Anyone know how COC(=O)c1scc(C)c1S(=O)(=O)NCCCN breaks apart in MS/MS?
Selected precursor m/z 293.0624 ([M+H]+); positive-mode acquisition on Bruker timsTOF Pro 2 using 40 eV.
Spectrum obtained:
big peaks (> 30 %): 139.9934 [C6H4O2S+] 215.9789 [C7H6NO3S2+]
mid-size peaks (5–30 %): 111.9986 [C5H4OS+] 123.9986 [C6H4OS+] 155.0167 [C7H7O2S+] 170.9575 [C6H3O2S2+] 185.9684 [C6H4NO2S2+] 188.9684 [C6H5O3S2+] 218.9789 [C7H7O4S2+] 244.0108 [C9H10NO3S2+]
small peaks (≤ 5 %): 168.9420 [C6HO2S2+] 203.9793 [C6H6NO3S2+]
Collision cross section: 163.0
